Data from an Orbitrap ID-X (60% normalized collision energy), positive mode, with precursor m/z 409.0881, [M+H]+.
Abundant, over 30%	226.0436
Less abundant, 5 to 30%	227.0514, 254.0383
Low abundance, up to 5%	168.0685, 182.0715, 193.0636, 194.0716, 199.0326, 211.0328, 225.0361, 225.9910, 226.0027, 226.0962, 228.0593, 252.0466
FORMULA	C21H17ClN4OS
PRECURSOR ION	C21H18ClN4OS+
SMILES	n1ccc(-c2ccc3c(N)c(C(=O)NCCc4ccc(Cl)cc4)sc3n2)cc1
NAME	3-amino-N-[2-(4-chlorophenyl)ethyl]-6-pyridin-4-ylthieno[2,3-b]pyridine-2-carboxamide
